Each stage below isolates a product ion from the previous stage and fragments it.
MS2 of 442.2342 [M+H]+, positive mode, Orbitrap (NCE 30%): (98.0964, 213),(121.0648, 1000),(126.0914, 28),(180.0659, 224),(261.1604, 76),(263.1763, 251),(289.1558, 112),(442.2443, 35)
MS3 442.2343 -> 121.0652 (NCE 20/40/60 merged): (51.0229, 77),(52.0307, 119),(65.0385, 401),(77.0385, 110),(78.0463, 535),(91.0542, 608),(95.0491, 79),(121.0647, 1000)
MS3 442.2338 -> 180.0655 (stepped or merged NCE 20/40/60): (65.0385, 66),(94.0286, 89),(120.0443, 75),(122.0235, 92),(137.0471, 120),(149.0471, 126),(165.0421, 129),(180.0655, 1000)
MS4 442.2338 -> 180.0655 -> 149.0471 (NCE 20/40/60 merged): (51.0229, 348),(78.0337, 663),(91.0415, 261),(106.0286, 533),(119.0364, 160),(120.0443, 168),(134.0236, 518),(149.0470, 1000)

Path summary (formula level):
C24H32N3O5+ -(C16H23N3O4)-> C8H9O+
C24H32N3O5+ -(C15H22N2O2)-> C9H10NO3+ -(CH3O)-> C8H7NO2+
Which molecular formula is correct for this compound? C24H31N3O5. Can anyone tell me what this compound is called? N1-(3,5-DIMETHOXYPHENYL)-N3-[(3-METHOXYPHENYL)METHYL]-3-METHYLPIPERIDINE-1,3-DICARBOXAMIDE. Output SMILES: COc1cccc(CNC(=O)C2(C)CCCN(C(=O)Nc3cc(OC)cc(OC)c3)C2)c1.
